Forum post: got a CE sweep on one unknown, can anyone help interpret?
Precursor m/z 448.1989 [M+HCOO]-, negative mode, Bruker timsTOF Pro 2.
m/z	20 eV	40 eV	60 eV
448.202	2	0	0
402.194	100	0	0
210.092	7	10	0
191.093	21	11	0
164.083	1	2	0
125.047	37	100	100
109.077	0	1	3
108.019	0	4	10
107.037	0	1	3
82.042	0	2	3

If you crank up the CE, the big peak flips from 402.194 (C23H24N5O2-) to 125.047 (C4H5N4O-).
fragments	402.194 C23H24N5O2-; 191.093 C9H11N4O-; 125.047 C4H5N4O-
formula	C23H25N5O2
smiles	NC(=O)c1ncn(C2CCN(C(=O)C3CC3c3ccc4ccccc4c3)CC2)c1N
